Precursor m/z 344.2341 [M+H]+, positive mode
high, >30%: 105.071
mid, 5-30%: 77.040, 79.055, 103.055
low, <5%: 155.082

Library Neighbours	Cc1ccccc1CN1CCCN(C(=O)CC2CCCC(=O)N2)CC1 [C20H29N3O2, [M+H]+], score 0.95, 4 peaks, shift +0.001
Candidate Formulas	C20H29N3O2 (+2.5 ppm), C10H30FN9OS (-2.9 ppm), C14H31F2N3O4 (-4.2 ppm); 20 CHNOPSFCl formulas within 10 ppm
Formula	C20H29N3O2
Diagnostic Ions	77.040 = phenyl
Smiles	Cc1ccc(CN(Cc2nnc(C3CCCOC3)o2)C(C)(C)C)cc1
Instrument	Bruker timsTOF Pro 2
Collision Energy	60 eV
Ccs	184.4
